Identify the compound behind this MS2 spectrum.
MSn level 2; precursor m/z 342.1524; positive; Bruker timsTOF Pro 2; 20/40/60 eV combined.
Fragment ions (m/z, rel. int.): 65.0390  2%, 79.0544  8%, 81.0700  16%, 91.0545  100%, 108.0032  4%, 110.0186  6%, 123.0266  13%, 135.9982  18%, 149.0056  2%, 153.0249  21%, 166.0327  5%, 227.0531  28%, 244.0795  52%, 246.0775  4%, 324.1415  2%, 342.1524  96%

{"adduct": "[M+H]+", "formula": "C20H23NO2S", "smiles": "O=C(NC1CCC(O)CC1)c1ccc(SCc2ccccc2)cc1", "name": "4-(benzylsulfanyl)-N-(4-hydroxycyclohexyl)benzamide"}
